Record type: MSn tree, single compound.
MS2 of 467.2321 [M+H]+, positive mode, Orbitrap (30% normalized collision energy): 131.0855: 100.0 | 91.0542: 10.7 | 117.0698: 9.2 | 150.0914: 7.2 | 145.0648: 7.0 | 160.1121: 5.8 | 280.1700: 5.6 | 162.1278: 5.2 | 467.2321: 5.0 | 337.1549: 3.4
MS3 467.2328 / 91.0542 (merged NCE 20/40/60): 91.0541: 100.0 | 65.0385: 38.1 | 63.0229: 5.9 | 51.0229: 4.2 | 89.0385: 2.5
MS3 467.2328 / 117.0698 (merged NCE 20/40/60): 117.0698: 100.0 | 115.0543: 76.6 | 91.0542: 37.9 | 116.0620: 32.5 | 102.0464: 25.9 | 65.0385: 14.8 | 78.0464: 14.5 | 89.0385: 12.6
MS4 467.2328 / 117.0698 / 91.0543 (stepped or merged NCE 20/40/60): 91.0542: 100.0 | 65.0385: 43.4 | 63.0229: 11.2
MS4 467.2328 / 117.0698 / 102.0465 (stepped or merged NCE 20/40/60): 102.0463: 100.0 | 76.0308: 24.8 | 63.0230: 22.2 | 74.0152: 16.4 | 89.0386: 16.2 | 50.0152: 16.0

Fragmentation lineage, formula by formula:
C30H31N2O3+, minus C23H24N2O3 gives C7H7+
C30H31N2O3+, minus C21H22N2O3 gives C9H9+, minus C2H2 gives C7H7+
C30H31N2O3+, minus C21H22N2O3 gives C9H9+, minus CH3 gives C8H6+
Formula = C30H30N2O3
Smiles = CN(C(=O)C1C2C3C=CC(C4C(=O)N(Cc5ccccc5)C(=O)C34)C12)C1CC(c2ccccc2)C1
